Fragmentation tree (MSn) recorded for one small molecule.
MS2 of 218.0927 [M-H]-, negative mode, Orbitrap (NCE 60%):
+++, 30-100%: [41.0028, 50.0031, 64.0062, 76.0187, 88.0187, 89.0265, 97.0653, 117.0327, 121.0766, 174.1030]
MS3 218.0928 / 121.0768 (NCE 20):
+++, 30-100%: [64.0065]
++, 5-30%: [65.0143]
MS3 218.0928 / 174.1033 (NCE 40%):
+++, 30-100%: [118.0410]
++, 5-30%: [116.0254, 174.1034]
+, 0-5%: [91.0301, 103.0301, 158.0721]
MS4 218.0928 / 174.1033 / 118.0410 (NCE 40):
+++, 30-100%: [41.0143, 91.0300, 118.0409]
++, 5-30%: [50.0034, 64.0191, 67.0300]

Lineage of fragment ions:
C11H12N3O2-, minus CO2 gives C10H12N3-, minus C4H8 gives C6H4N3-
- Candidate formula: C11H13N3O2
- Compound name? 1-(butan-2-yl)-1H-pyrazolo[3,4-b]pyridine-5-carboxylic acid
- Candidate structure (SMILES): CCC(C)n1ncc2cc(C(=O)O)cnc21
